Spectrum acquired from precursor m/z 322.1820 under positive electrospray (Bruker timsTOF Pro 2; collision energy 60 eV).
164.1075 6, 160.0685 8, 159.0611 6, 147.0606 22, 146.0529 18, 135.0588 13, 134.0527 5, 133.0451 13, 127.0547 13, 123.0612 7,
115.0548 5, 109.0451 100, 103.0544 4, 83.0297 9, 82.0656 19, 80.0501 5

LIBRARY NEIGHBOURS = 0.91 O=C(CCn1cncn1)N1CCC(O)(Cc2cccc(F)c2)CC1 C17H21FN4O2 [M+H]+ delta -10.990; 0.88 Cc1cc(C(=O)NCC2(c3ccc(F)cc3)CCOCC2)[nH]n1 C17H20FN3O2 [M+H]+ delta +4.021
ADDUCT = [M+H]+
FORMULA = C18H24FNO3
PRECURSOR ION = C18H25FNO3+
FRAGMENTS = 160.0685 C11H9F+, 147.0606 C10H8F+, 146.0529 C10H7F+, 135.0588 C9H8F+, 133.0451 C9H6F+, 127.0547 C10H7+, 109.0451 C7H6F+, 82.0656 C5H8N+
DIAGNOSTIC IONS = 109.0451 = fluorobenzyl
RDBE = 7
GROUPS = amide, alcohol, methoxy, benzene ring, piperidine, aryl fluoride
NAME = 2-cyclopropyl-1-{4-[(3-fluorophenyl)methyl]-4-hydroxypiperidin-1-yl}-2-methoxyethan-1-one
SMILES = COC(C(=O)N1CCC(O)(Cc2cccc(F)c2)CC1)C1CC1
